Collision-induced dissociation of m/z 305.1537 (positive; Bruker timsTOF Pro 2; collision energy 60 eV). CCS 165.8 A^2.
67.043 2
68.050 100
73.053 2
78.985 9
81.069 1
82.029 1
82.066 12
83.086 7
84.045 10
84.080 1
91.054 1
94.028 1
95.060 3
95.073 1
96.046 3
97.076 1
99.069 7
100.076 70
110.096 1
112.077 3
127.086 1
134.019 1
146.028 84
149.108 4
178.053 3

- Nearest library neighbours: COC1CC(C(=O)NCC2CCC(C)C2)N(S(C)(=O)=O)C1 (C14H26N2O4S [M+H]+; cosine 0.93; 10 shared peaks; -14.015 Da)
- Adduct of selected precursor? [M+H]+
- Formula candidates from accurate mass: C13H24N2O4S (+2.5 ppm), C10H22F2N2O6 (+6.0 ppm), C17H16N6 (+9.1 ppm), C9H17F5N6 (+9.7 ppm); 29 CHNOPSFCl formulas within 10 ppm
- Neutral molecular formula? C13H24N2O4S
- 2D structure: COC1CC(C(=O)N2CCCC2(C)C)N(S(C)(=O)=O)C1
